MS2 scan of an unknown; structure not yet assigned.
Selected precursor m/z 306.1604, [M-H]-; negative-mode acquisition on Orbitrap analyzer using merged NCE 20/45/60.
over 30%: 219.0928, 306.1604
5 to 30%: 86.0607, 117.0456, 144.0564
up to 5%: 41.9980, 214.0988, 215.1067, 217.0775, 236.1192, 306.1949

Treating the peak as [M-H]- leaves a neutral of 306.1604 + 1.0073 = 307.1677 Da.
5 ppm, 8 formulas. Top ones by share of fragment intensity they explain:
C11H25N5O3S -0.4 ppm, 77%
C9H19F2N9O -1.3 ppm, 77%
C12H18FN9 +2.5 ppm, 82%
C19H21N3O -2.6 ppm, 100%
The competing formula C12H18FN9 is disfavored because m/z 41.9980, explained by C19H21N3O as CNO-, is not a subformula ion of it.
Selected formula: C19H21N3O (error -2.6 ppm, RDBE 11).
Identify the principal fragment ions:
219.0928 C15H11N2-, loss of C4H9NO
144.0564 C8H6N3-, loss of C11H14O
117.0456 C7H5N2-, loss of C12H15NO
86.0607 C4H8NO-, loss of C15H12N2
41.9980 CNO-, loss of C18H20N2; cyanate
This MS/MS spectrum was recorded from CC(C)C(=O)NC(Cc1ccccc1)c1nc2ccccc2[nH]1, which has the formula C19H21N3O.
